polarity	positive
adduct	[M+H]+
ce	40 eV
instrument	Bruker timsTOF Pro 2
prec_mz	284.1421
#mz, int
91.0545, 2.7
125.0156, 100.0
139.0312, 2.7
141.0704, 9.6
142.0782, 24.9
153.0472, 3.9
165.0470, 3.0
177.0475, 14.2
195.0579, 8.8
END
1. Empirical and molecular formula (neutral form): C15H22ClNO2
2. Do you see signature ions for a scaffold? 125.0156 = chlorobenzyl, 91.0545 = benzyl/tropylium
3. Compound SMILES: CC(CC(=O)NC(C)(C)CO)Cc1ccc(Cl)cc1
